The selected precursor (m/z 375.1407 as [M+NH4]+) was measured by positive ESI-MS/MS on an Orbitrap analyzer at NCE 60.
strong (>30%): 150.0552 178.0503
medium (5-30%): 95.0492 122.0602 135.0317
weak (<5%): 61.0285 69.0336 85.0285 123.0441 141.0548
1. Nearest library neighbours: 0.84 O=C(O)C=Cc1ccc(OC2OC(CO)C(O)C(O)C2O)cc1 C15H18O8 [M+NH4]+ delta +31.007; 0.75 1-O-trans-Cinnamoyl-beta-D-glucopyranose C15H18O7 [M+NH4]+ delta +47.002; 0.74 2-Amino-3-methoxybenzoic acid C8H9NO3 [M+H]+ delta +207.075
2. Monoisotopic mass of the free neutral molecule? 357.1060
3. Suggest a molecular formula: C15H19NO9
4. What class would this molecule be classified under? Carbohydrates and carbohydrate conjugates
5. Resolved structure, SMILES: COc1ccc2c(c1)OC(OC1OC(CO)C(O)C(O)C1O)C(=O)N2
6. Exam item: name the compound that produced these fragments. (2S,3R,4S,5S,6R)-2-[[(2R)-3-hydroxy-7-methoxy-2H-1,4-benzoxazin-2-yl]oxy]-6-(hydroxymethyl)oxane-3,4,5-triol
7. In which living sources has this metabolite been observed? Zea mays
